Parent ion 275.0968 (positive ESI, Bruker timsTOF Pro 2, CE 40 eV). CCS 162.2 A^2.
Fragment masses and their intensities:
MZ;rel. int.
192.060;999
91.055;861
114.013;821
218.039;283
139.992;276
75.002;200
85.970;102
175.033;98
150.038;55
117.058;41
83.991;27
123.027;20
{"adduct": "[M+H]+", "formula": "C13H14N4OS", "smiles": "O=C(Nc1nnc(Cc2ccccc2)s1)NC1CC1"}
